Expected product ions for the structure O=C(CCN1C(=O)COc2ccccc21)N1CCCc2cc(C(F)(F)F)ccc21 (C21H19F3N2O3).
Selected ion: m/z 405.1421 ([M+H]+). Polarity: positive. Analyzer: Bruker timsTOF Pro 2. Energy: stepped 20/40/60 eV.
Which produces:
high [>30%]: [204.0662, 134.0603, 162.0553]
mid [5-30%]: [107.0494]
low [<5%]: [150.0552]
Collision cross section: 193.7
